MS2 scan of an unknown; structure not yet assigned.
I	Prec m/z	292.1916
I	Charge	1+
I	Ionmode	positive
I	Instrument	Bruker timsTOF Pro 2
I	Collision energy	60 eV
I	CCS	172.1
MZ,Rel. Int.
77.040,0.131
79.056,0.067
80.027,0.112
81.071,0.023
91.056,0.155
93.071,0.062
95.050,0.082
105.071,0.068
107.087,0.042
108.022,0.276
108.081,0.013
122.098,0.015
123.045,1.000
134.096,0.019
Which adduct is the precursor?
[M+H]+
Molecular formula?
C17H25NO3
Elucidated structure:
CCc1occc1C(=O)N1CCC2(CCC(O)CC2)CC1
